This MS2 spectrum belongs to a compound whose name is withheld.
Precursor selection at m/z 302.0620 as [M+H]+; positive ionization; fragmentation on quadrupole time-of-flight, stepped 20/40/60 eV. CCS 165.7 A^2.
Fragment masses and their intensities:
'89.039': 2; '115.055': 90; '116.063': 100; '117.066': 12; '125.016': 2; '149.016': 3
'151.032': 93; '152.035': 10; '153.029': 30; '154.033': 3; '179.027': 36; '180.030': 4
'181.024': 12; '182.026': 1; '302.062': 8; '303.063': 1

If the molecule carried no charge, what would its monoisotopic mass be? 301.0539. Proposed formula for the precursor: C13H17ClNO3S+. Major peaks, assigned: 179.027 C10H8ClO+; 151.032 C9H8Cl+; 116.063 C9H8+; 115.055 C9H7+. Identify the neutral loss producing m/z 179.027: C3H9NO2S. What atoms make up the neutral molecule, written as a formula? C13H16ClNO3S. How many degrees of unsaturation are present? 6. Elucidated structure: C1(C(=O)NCCS(C)(=O)=O)(c2cccc(Cl)c2)CC1.
